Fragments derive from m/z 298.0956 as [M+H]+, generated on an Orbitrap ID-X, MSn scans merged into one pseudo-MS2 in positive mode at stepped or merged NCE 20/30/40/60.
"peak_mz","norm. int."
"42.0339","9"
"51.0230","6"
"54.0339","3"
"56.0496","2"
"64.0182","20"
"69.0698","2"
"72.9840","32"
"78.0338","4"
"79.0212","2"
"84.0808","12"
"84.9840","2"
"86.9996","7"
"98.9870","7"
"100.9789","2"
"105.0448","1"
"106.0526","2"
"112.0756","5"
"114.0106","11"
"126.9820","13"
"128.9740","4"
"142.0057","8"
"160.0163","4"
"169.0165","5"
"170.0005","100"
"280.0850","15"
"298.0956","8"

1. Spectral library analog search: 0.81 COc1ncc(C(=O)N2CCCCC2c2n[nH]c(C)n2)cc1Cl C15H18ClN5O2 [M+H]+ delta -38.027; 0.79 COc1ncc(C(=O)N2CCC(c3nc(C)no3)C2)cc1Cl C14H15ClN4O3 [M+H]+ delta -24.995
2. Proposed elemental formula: C13H16ClN3O3
3. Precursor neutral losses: H2O (water) to 280.0850
4. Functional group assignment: amide; lactam; methoxy; pyridine; aryl chloride
5. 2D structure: C1CCCNC(=O)C1NC(=O)c1cnc(OC)c(Cl)c1
